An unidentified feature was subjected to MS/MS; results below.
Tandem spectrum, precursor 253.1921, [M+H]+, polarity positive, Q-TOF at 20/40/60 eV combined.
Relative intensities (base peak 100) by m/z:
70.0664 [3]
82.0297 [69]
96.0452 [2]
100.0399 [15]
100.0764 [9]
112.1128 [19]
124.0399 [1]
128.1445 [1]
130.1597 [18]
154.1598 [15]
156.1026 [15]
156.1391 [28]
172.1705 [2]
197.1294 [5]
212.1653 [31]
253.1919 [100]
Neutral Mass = 252.1838
Precursor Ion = C14H25N2O2+
Fragments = 197.1294 C10H17N2O2+, 156.1391 C9H18NO+, 154.1598 C10H20N+, 130.1597 C8H20N+, 112.1128 C7H14N+, 100.0764 C5H10NO+, 82.0297 C4H4NO+
Neutral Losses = C4H8 (butene) to 197.1294
Formula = C14H24N2O2
Rdbe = 4
Groups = amide
Smiles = CCCCN(CCCC)C(=O)Cc1cc(C)no1
